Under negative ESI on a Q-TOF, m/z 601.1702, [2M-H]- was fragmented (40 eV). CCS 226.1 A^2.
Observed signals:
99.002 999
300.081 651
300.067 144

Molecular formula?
C15H15N3O2S
Hydrogen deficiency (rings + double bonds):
10
Structural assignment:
C#CCOc1ccc(CCNC(=O)Nc2nccs2)cc1
